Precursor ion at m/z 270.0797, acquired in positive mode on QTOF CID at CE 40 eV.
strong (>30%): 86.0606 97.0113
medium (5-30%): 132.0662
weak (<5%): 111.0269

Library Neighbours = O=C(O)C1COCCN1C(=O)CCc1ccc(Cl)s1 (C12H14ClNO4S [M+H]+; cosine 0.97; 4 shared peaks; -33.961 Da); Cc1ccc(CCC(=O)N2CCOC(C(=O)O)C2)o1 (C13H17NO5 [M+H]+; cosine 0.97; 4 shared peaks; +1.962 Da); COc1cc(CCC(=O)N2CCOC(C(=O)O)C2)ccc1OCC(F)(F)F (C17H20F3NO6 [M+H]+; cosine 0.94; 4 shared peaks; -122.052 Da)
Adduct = [M+H]+
Candidate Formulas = C12H15NO4S (+0.9 ppm), C11H13FN3O2P (-1.9 ppm), C13H8FN5O (+4.2 ppm), C9H14ClF2N3O2 (-6.8 ppm), C8H8F5N5 (+9.1 ppm); 25 CHNOPSFCl formulas within 10 ppm
Formula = C12H15NO4S
Smiles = O=C(O)C1CN(C(=O)CCc2cccs2)CCO1
Name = 4-[3-(thiophen-2-yl)propanoyl]morpholine-2-carboxylic acid
